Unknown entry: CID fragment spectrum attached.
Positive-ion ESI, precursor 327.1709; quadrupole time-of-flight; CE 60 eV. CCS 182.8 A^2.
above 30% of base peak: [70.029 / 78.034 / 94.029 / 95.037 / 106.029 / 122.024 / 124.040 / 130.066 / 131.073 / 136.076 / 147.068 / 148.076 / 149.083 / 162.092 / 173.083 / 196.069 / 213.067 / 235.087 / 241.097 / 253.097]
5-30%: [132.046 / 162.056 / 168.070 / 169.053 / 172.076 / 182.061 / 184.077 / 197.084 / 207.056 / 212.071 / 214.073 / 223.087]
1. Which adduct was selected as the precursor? [M+H]+
2. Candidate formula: C19H22N2O3
3. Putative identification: 6-methoxy-1-[6-(propan-2-yloxy)pyridine-3-carbonyl]-1,2,3,4-tetrahydroquinoline
4. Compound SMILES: COc1ccc2c(c1)CCCN2C(=O)c1ccc(OC(C)C)nc1
